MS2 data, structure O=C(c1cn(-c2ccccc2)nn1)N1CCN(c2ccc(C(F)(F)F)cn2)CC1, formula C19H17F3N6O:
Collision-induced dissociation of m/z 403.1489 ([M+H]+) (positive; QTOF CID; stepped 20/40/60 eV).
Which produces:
146.0608=100%
144.0452=43%
144.0816=38%
403.1492=23% [C19H18F3N6O+]
189.0639=16% [C8H8F3N2+]
230.0902=12% [C10H11F3N3+]
116.0502=9%
215.0795=8% [C10H10F3N2+]
146.0220=8% [C6H3F3N+]
77.0390=7% [C6H5+]
118.0661=6%
258.0851=6% [C11H11F3N3O+]
91.0549=5%
104.0500=5% [C7H6N+]
117.0572=5%
216.0764=4% [C9H9F3N3+]
232.1052=4% [C10H13F3N3+]
128.0515=4%
232.0692=3% [C9H9F3N3O+]
117.0703=3%
CCS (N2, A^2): 190.4
